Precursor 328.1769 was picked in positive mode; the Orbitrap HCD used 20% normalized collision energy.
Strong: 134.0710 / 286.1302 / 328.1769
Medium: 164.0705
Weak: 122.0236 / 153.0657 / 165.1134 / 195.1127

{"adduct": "[M+H]+", "formula": "C17H21N5O2", "fragments": "286.1302 C14H16N5O2+, 164.0705 C9H10NO2+, 153.0657 C7H9N2O2+, 134.0710 C7H8N3+, 122.0236 C6H4NO2+", "neutral_losses": "C3H6 (propene) to 286.1302", "smiles": "C(C)(C)Oc1ccc(C(=O)N(C)C2CN(c3cnccn3)C2)cn1"}
